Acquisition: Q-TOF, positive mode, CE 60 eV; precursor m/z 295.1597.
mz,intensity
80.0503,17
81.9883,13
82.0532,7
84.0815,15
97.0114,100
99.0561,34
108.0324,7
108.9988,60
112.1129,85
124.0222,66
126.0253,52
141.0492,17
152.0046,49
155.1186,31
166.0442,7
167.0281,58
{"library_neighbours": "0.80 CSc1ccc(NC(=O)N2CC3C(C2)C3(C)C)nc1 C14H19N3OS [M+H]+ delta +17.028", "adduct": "[M+H]+", "candidate_formulas": "C19H19FN2 (-2.7 ppm), C13H27ClN2OS (-2.9 ppm), C14H22N4OS (+3.4 ppm), C12H24FN2O3P (+5.3 ppm); 21 CHNOPSFCl formulas within 10 ppm", "formula": "C14H22N4OS", "fragments": "167.0281 C7H7N2OS+, 126.0253 C5H6N2S+, 124.0222 C6H6NS+, 112.1129 C7H14N+, 108.9988 C5H3NS+", "diagnostic_ions": "84.0815 = tetrahydropyridinium (piperidine type)", "groups": "tertiary amine, urea, thioether, pyridine, piperidine", "smiles": "CSc1ccc(NC(=O)NCCN2CCCCC2)nc1"}
